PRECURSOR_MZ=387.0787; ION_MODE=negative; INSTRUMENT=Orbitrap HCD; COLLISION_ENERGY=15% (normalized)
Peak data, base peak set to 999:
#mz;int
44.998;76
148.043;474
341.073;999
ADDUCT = [M+HCOO]-
NEUTRAL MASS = 342.0805
CANDIDATE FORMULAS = C15H19ClN2O3S (0.0 ppm), C23H15ClO (-1.9 ppm), C16H11F5N2O (+3.9 ppm); 51 CHNOPSFCl formulas within 5 ppm
FORMULA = C15H19ClN2O3S
GROUPS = sulfone; urea; benzene ring; aryl chloride
SMILES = C1CCS(=O)(=O)CCN1C(=O)NC1CCc2c(Cl)cccc21
